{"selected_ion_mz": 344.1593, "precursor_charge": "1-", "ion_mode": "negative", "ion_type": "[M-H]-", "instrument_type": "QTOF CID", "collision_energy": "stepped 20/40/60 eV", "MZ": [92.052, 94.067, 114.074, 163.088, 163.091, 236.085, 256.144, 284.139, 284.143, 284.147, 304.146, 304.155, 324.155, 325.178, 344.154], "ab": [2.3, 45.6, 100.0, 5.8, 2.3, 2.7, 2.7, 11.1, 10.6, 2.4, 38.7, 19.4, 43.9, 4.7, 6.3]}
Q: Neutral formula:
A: C16H22F3N3O2
Q: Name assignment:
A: N-(2-ethyl-4,4,4-trifluorobutyl)-5-(morpholin-4-yl)pyridine-3-carboxamide
Q: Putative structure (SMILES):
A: C(CC)(CNC(=O)c1cncc(N2CCOCC2)c1)CC(F)(F)F
